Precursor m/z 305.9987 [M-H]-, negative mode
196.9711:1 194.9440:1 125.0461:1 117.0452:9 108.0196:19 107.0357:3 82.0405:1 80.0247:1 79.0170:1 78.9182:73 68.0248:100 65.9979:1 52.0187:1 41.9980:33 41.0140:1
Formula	C11H10BrN5O
Precursor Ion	C11H9BrN5O-
Fragments	117.0452 C7H5N2-; 108.0196 C4H2N3O-; 78.9182 Br-; 68.0248 C2H2N3-; 41.9980 CNO-
Smiles	O=C(Cn1cncn1)NN=Cc1cccc(Br)c1
Instrument	Orbitrap ID-X
Collision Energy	NCE 60%
